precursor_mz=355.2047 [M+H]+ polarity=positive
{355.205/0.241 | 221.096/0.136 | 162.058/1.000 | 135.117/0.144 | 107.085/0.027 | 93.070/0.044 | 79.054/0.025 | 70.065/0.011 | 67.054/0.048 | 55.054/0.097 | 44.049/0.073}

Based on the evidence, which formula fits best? C18H30N2O3S. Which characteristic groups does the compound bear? amide; sulfone; tertiary amine. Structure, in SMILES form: CN(CC(=O)N(C)C1C2CC3CC(C2)CC1C3)C1CCS(=O)(=O)C1. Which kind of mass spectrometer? Orbitrap ID-X. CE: stepped or merged NCE 20/30/60.
